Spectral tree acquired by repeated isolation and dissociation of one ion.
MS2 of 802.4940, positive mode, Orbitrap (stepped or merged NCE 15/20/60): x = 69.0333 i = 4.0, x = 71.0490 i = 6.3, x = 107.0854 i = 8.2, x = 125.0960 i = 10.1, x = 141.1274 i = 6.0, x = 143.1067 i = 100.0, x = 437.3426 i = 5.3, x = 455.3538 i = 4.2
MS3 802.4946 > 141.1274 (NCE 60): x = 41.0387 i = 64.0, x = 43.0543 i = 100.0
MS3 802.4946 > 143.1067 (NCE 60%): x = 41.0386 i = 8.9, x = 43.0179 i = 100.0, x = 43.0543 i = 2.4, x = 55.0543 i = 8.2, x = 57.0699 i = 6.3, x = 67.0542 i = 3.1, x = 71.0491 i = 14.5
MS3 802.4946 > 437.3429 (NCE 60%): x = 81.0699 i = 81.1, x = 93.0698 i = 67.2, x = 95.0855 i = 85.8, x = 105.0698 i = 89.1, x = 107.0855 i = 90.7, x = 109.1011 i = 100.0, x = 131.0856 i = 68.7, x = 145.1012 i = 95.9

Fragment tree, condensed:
C41H72NO14+ -(C32H55NO13)-> C9H17O+
C41H72NO14+ -(C33H57NO12)-> C8H15O2+
C41H72NO14+ -(C11H27NO12)-> C30H45O2+
Adduct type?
[M+NH4]+
What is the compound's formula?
C41H68O14
Which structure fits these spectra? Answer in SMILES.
CC(C)(O)C1CCC(C)(C2C(O)CC3(C)C4CC(O)C5C(C)(C)C(OC6OCC(O)C(O)C6OC6OC(CO)C(O)C(O)C6O)CCC56CC46CCC23C)O1
Compound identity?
Astragaloside III
Genus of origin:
Astragalus
